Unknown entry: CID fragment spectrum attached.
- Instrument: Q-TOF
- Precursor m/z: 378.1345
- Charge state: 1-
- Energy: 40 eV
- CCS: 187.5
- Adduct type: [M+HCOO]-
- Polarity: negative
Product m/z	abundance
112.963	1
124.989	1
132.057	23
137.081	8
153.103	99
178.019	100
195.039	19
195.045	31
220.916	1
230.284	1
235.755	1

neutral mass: 333.1356
fragments: 178.019 C8H5ClN3-, 153.103 C8H13N2O-, 132.057 C7H6N3-
formula: C16H20ClN5O
smiles: C1C=CCC(C)C1NC(=O)NCCc1cnc2c(Cl)cnn2c1
